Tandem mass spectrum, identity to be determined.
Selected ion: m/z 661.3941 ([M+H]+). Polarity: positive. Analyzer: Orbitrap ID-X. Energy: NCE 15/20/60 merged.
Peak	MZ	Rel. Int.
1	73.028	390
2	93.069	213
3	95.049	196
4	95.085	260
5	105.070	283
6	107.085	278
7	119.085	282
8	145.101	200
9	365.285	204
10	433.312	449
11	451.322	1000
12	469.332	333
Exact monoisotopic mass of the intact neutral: 660.3873
Suggest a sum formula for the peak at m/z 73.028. C3H5O2+
Proposed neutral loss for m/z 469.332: C7H12O6
Chemical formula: C37H56O10
Contained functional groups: ester, alcohol, glycoside, epoxide, steroid-type tetracycle
Deduced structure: CC(=O)OC1CC23CC24CCC(OC2OCC(O)C(O)C2O)C(C)(C)C4CCC3C2(C)CC3OC4(CC(C)C3C12C)OCC1(C)OC14
Structure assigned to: 26-Deoxyactein
Family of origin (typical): Ranunculaceae
